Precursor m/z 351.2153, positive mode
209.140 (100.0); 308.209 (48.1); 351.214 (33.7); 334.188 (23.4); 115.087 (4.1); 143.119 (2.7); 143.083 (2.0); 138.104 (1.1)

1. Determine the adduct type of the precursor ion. [M+H]+
2. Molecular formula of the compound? C16H26N6O3
3. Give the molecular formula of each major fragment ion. 334.188 C16H24N5O3+; 308.209 C15H26N5O2+; 209.140 C10H17N4O+
4. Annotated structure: CCCC(NC(N)=O)C(=O)N1CCOC(c2ccnc(N(C)C)n2)C1
5. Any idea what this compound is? [(2R)-1-{2-[2-(dimethylamino)pyrimidin-4-yl]morpholin-4-yl}-1-oxopentan-2-yl]urea
6. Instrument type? Bruker timsTOF Pro 2
7. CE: 20 eV
8. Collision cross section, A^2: 176.3
